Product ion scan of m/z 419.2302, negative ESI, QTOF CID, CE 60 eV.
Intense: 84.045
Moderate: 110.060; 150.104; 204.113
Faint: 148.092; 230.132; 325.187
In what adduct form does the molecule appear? [M+HCOO]-. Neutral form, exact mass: 374.2318. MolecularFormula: C20H30N4O3. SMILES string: Cn1cncc1C1CN(C(=O)CC2(O)CCCC2)CC1CNC(=O)C1CC1.
